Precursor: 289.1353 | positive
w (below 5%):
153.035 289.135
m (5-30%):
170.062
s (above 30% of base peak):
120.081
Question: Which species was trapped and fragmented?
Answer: [M+H]+
Question: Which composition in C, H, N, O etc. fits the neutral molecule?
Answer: C16H17FN2O2
Question: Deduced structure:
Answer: COc1ccc(F)cc1C(=O)NCC(C)c1ccncc1
Question: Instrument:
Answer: Bruker timsTOF Pro 2
Question: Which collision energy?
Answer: 20 eV
Question: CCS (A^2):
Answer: 168.2
